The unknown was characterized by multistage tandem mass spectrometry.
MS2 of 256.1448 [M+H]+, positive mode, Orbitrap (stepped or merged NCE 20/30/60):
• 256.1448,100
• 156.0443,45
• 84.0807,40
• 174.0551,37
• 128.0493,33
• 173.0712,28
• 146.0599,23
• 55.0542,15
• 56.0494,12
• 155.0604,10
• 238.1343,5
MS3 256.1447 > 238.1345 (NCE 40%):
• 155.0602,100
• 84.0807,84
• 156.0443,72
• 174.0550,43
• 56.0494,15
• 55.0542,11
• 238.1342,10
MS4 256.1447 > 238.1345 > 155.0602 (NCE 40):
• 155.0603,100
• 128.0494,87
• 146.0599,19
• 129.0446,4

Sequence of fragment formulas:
C15H18N3O+ -(H2O)-> C15H16N3+ -(C5H9N)-> C10H7N2+
{"formula": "C15H17N3O", "smiles": "O=C(NC1CCNCC1)c1cccc2cccnc12"}
